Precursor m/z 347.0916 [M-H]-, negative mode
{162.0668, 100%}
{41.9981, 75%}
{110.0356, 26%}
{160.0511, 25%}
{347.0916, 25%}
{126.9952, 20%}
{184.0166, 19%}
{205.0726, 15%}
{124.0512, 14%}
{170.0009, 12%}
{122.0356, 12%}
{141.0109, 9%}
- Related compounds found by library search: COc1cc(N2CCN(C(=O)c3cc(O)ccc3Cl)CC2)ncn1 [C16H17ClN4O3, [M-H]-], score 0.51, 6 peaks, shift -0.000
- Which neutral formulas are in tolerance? C16H17ClN4O3 (-0.1 ppm), C16H25ClO2S2 (+1.2 ppm), C13H24Cl2F2N2S (-4.8 ppm), C14H22ClN2O4P (-4.9 ppm), C16H20Cl2F2N2 (+4.9 ppm); 53 CHNOPSFCl formulas within 5 ppm
- From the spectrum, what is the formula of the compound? C16H17ClN4O3
- Formula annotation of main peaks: 162.0668 C8H8N3O-; 110.0356 C4H4N3O-; 41.9981 CNO-
- Resolved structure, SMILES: COc1cc(C(=O)NC2CCN(c3cc(=O)[nH]cn3)C2)ccc1Cl
- Which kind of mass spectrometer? Orbitrap ID-X
- Energy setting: NCE 45%
